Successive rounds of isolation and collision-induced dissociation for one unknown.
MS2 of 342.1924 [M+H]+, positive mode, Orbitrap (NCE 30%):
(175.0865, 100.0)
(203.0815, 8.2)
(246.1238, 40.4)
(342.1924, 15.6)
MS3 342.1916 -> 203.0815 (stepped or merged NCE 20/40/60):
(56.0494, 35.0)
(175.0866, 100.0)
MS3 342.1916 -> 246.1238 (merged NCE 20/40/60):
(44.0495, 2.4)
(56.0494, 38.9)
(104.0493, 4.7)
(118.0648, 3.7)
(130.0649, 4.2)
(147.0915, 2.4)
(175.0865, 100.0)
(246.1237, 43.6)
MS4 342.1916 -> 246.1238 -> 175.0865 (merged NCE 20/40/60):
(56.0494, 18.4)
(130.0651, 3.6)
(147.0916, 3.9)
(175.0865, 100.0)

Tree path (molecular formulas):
C18H24N5O2+ -(C7H13N3)-> C11H11N2O2+
C18H24N5O2+ -(C5H8N2)-> C13H16N3O2+ -(C3H5NO)-> C10H11N2O+
Assigned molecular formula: C18H23N5O2. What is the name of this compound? 2-{4-[(6-PROPOXYPYRIDIN-3-YL)METHYL]PIPERAZINE-1-CARBONYL}PYRAZINE. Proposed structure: CCCOc1ccc(CN2CCN(C(=O)c3cnccn3)CC2)cn1.
